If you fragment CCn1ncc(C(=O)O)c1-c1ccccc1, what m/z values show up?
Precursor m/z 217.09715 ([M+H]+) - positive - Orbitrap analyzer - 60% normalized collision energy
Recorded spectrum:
Strong, 30-100%: m/z 91.05402	95.04896	116.04932	118.06494	144.04428	171.05527
Medium, 5-30%: m/z 77.03843	89.03839	104.04927	105.04457	115.05409	117.05718	128.04936	130.02855	130.06500	145.07599
